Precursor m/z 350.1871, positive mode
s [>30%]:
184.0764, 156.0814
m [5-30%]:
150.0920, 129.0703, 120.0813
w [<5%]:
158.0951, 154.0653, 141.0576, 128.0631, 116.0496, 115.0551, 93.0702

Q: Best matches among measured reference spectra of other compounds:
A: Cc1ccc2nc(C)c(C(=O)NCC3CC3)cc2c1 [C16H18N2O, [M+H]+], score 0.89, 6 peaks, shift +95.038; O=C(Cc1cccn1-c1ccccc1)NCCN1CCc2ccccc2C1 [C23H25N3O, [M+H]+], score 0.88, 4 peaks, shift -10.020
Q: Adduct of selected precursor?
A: [M+H]+
Q: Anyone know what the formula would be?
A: C21H23N3O2
Q: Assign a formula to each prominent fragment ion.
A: 184.0764 C12H10NO+, 156.0814 C11H10N+, 150.0920 C9H12NO+
Q: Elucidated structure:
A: COc1c(C)cnc(CNC(=O)c2cc3cc(C)ccc3nc2C)c1C
Q: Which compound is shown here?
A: N-[(4-methoxy-3,5-dimethylpyridin-2-yl)methyl]-2,6-dimethylquinoline-3-carboxamide
Q: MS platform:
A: Bruker timsTOF Pro 2
Q: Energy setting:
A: 40 eV
Q: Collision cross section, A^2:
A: 193.4
